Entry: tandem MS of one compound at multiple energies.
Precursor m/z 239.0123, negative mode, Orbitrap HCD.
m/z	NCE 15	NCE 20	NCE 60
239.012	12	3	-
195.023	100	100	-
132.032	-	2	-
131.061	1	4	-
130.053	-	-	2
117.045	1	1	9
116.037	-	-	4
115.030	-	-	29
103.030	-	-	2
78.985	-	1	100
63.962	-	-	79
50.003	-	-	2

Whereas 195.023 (C8H7N2O2S-) is the most intense fragment under gentle conditions, 78.985 (CH3O2S-) prevails under harsh ones.
Adduct	[M-H]-
Formula	C9H8N2O4S
Smiles	CS(=O)(=O)c1nc(C(=O)O)c2ccccn12
